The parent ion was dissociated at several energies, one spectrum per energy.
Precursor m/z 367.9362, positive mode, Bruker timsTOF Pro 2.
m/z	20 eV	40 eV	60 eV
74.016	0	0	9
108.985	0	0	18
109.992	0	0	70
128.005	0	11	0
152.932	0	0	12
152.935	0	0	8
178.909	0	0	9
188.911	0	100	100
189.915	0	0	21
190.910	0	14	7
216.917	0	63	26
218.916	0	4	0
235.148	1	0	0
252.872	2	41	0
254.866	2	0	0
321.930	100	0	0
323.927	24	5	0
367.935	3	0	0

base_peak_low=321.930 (C10H10BrClNO2S+); base_peak_high=188.911 (C6H3BrCl+)
Adduct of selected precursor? [M+H]+
Which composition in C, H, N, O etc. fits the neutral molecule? C11H11BrClNO4S
Canonical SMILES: O=C(O)C1CCCN1S(=O)(=O)c1cccc(Br)c1Cl
State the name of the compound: 1-(3-bromo-2-chlorobenzenesulfonyl)pyrrolidine-2-carboxylic acid
